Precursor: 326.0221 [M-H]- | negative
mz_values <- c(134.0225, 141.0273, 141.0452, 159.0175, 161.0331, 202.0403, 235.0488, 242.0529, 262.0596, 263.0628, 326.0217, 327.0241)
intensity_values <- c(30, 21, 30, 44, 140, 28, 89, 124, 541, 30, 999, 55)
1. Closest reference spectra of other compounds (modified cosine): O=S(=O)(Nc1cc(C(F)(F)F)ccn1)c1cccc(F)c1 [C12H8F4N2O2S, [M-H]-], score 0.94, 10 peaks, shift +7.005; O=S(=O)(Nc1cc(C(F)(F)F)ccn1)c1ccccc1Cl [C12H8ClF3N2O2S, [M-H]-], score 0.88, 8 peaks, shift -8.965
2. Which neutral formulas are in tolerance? C13H8F3N3O2S (+1.4 ppm), C8H16Cl2FNO7 (+1.8 ppm), C13H14ClN3OS2 (+8.2 ppm); 89 CHNOPSFCl formulas within 10 ppm
3. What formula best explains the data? C13H8F3N3O2S
4. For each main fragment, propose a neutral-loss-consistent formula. 161.0331 C6H4F3N2-, 159.0175 C6H2F3N2-
5. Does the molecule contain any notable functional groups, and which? nitrile, sulfonamide, benzene ring, pyridine, trifluoromethyl
6. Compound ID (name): 3-cyano-N-[4-(trifluoromethyl)pyridin-2-yl]benzene-1-sulfonamide
7. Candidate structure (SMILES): N#Cc1cccc(S(=O)(=O)Nc2cc(C(F)(F)F)ccn2)c1
8. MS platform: Bruker timsTOF Pro 2
9. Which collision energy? stepped 20/40/60 eV
10. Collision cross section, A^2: 164.2
